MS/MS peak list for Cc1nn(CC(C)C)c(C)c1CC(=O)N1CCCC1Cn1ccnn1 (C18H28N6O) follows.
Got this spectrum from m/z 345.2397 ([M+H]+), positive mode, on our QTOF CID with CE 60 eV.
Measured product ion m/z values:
[68.0503,4],[82.0661,5]
[84.0817,3],[109.0765,100]
[110.0972,3],[123.0921,4]
[137.0717,5],[165.1394,15]
CCS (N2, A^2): 178.0
